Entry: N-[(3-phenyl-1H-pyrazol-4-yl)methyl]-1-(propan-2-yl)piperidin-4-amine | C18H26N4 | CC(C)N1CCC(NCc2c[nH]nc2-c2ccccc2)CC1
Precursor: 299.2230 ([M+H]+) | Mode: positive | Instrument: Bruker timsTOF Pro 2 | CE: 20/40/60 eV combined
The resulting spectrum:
**Dominant (>30%)** 126.1286	130.0662	143.1550	157.0767	299.2234
**Intermediate (5-30%)** 103.0550	140.0502
CCS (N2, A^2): 167.9
